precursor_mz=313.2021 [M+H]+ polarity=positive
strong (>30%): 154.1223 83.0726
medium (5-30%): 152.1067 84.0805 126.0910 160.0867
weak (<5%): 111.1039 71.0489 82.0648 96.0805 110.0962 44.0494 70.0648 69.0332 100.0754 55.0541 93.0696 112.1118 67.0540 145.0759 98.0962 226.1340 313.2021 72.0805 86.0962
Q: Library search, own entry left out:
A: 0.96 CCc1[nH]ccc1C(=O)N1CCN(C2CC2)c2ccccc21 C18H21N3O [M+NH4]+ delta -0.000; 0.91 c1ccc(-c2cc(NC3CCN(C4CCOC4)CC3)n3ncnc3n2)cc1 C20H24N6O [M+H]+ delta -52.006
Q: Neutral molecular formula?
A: C18H24N4O
Q: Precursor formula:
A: C18H25N4O+
Q: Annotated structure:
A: Cc1ccc2ncnc(NC3CCN(C4CCOC4)CC3)c2c1
Q: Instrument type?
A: Orbitrap ID-X
Q: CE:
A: NCE 45
